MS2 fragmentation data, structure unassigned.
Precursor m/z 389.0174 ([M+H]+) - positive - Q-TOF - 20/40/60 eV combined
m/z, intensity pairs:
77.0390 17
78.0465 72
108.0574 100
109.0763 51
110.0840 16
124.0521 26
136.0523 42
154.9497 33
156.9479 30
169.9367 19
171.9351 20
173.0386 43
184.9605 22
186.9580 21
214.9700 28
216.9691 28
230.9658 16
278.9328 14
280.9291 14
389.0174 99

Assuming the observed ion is [M+H]+, M is 389.0174 - 1.0073 = 388.0101 Da.
The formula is C14H17BrN2O4S (+2.3 ppm, RDBE 7).
The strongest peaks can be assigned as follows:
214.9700 C8H8BrO2+, loss of C6H10N2O2S
184.9605 C7H6BrO+, loss of C7H12N2O3S
169.9367 C6H3BrO+, loss of C8H15N2O3S
154.9497 C6H4Br+, loss of C8H14N2O4S
136.0523 C8H8O2+, loss of C6H10BrN2O2S
110.0840 C6H10N2+, loss of C8H8BrO4S
109.0763 C6H9N2+, loss of C8H9BrO4S
108.0574 C7H8O+, loss of C7H10BrN2O3S
77.0390 C6H5+, loss of C8H13BrN2O4S; phenyl
Answer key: 1-(4-bromo-2,5-dimethoxybenzenesulfonyl)-2-ethyl-4-methyl-1H-imidazole (C14H17BrN2O4S); SMILES CCc1nc(C)cn1S(=O)(=O)c1cc(OC)c(Br)cc1OC
Some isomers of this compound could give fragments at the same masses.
